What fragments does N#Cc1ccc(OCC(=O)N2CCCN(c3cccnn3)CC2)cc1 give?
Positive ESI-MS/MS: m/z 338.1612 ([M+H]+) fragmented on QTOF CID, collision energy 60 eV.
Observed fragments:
(108.056, 1.000)
(122.072, 0.782)
(134.072, 0.667)
(102.034, 0.610)
(136.088, 0.545)
(120.057, 0.380)
(96.056, 0.307)
(132.050, 0.293)
(99.068, 0.283)
(81.045, 0.273)
(104.050, 0.201)
(107.061, 0.184)
(97.077, 0.170)
(95.061, 0.135)
(82.065, 0.128)
(119.061, 0.118)
(148.088, 0.097)
(80.050, 0.090)
(77.039, 0.086)
(68.050, 0.085)
CCS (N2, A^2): 169.8
